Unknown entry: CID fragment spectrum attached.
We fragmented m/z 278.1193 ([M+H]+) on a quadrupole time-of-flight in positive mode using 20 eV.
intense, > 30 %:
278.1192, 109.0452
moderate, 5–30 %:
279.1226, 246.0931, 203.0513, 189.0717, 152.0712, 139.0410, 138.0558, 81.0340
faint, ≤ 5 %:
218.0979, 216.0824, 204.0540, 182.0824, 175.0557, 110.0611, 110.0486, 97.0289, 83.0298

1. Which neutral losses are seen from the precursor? CH4O (methanol) to 246.0931
2. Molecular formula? C15H16FNO3
3. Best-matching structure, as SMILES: COCc1ccc(C(=O)N(C)Cc2ccc(F)cc2)o1
